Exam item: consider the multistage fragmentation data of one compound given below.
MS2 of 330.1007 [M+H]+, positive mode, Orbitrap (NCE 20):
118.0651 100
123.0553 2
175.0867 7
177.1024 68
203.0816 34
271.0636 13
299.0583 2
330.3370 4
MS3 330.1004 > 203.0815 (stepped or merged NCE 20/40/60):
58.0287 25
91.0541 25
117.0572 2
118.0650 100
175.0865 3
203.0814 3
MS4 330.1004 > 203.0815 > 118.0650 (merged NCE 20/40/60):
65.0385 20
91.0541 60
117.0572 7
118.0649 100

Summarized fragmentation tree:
C17H17ClN3O2+ -(C6H6ClN)-> C11H11N2O2+ -(C3H3NO2)-> C8H8N+
- Based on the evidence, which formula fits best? C17H16ClN3O2
- Propose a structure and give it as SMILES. CNC(=O)C1Cc2ccccc2N1C(=O)Nc1ccccc1Cl
